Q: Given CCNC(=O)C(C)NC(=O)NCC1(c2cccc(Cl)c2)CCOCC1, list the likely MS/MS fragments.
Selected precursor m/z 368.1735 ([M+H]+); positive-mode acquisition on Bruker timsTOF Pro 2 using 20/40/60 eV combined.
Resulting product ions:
117.1026 / 100 "C5H13N2O+"
125.0158 / 7 "C7H6Cl+"
128.0622 / 2 "C10H8+"
143.0818 / 4 "C6H11N2O2+"
163.0313 / 3 "C10H8Cl+"
295.1206 / 2 "C15H20ClN2O2+"
323.1157 / 12 "C16H20ClN2O3+"
